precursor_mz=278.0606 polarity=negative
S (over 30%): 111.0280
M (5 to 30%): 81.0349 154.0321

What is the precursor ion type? [M-H]-. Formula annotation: C12H13N3O3S. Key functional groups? carboxylic acid, amide, thiophene, pyrazole. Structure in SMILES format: Cc1cc(C)c(C(=O)Nc2ccn(CC(=O)O)n2)s1. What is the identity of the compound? 2-[3-(3,5-dimethylthiophene-2-amido)-1H-pyrazol-1-yl]acetic acid. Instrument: Bruker timsTOF Pro 2. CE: 40 eV. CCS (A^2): 174.2.
